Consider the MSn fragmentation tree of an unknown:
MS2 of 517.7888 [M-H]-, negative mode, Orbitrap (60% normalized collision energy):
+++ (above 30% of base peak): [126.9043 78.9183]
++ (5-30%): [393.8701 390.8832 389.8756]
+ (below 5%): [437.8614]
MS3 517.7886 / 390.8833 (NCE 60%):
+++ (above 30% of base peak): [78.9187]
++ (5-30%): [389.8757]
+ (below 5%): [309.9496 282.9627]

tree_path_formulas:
C15H7Br2INO2-, minus I gives C15H7Br2NO2-
FORMULA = C15H8Br2INO2
SMILES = O=C1Nc2ccc(I)cc2C1=Cc1cc(Br)c(O)c(Br)c1
